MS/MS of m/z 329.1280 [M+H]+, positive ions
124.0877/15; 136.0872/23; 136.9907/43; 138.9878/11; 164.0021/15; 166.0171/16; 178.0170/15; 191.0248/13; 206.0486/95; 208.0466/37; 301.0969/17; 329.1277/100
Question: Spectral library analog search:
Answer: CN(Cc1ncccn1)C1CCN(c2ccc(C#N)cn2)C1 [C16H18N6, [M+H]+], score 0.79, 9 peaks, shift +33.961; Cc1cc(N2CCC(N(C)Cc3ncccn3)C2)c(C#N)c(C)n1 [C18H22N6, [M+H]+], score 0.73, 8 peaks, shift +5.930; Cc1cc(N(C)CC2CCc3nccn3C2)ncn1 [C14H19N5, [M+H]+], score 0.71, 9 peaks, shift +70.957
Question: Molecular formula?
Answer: C16H17ClN6
Question: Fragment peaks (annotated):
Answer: 301.0969 C14H14ClN6+, 206.0486 C10H9ClN3+, 178.0170 C8H5ClN3+, 166.0171 C7H5ClN3+, 164.0021 C7H3ClN3+, 136.9907 C6H2ClN2+, 136.0872 C7H10N3+, 124.0877 C6H10N3+
Question: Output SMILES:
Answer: CN(Cc1ncccn1)C1CCN(c2ncc(C#N)cc2Cl)C1
Question: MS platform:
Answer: Bruker timsTOF Pro 2
Question: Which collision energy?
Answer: 20/40/60 eV combined
Question: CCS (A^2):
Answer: 173.8
